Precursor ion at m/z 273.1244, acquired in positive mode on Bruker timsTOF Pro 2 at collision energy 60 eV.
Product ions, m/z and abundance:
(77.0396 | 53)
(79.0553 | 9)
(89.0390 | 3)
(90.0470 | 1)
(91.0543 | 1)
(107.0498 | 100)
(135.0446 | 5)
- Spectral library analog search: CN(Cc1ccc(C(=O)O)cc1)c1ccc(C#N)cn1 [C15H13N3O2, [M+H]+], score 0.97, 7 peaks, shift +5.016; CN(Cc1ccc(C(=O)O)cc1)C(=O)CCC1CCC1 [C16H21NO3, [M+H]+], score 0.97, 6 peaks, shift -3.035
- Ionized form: [M+H]+
- If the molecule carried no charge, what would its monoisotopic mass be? 272.1161
- Which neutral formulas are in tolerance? C8H22ClN4O2P (+0.9 ppm), C15H16N2O3 (+3.8 ppm), C9H18F2N2O5 (-4.6 ppm), C7H20N4O5S (+6.2 ppm), C10H22FO5P (-6.5 ppm); 27 CHNOPSFCl formulas within 10 ppm
- Elemental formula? C15H16N2O3
- MS2 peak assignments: 135.0446 C8H7O2+, 107.0498 C7H7O+, 79.0553 C6H7+, 77.0396 C6H5+
- Which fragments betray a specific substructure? 77.0396 = phenyl
- In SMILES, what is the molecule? CC(C)c1cc(=O)n(Cc2ccc(C(=O)O)cc2)cn1
